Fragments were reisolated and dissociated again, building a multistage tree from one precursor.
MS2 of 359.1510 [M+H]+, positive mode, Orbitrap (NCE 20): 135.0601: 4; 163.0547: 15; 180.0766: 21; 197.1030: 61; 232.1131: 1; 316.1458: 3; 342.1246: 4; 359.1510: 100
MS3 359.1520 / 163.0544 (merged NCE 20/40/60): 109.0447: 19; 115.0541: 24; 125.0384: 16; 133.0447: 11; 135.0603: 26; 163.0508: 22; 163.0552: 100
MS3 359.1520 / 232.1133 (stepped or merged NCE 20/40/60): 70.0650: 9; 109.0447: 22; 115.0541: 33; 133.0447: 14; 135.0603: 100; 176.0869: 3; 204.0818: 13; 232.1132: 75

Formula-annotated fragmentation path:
C18H20FN4O3+, minus C4H5N3O2 gives C14H15FNO+
Q: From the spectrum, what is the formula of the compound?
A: C18H19FN4O3
Q: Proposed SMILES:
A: O=C(CC=Cc1ccccc1F)NC1CCN(c2cc(=O)[nH]c(=O)[nH]2)C1
